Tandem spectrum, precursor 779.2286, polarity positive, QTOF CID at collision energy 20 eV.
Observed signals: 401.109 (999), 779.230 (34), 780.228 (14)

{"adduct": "[2M+Na]+", "neutral_mass": "378.1191", "formula": "C19H17F3N2O3", "rdbe": "11"}
